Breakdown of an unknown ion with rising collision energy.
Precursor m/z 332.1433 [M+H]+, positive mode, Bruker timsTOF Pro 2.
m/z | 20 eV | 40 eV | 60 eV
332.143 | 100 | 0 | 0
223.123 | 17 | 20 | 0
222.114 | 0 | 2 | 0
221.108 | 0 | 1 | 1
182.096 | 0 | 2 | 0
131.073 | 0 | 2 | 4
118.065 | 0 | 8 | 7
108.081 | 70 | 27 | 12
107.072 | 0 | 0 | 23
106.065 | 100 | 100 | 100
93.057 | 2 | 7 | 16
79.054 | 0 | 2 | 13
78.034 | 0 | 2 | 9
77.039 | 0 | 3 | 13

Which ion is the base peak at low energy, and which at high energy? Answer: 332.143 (C17H22N3O2S+) and 106.065 (C7H8N+), respectively.
Q: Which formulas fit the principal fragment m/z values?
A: 223.123 C15H15N2+, 108.081 C7H10N+, 106.065 C7H8N+, 93.057 C6H7N+, 77.039 C6H5+
Q: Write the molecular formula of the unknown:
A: C17H21N3O2S
Q: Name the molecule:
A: N-ethyl-1-[(2-methylpyridin-3-yl)methyl]-2,3-dihydro-1H-indole-6-sulfonamide
Q: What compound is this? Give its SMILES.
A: CCNS(=O)(=O)c1ccc2c(c1)N(Cc1cccnc1C)CC2
